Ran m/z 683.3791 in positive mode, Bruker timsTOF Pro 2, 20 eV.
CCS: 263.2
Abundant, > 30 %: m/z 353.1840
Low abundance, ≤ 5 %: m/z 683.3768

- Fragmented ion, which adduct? [2M+Na]+
- Exact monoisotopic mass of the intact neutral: 330.1943
- what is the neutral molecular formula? C19H26N2O3
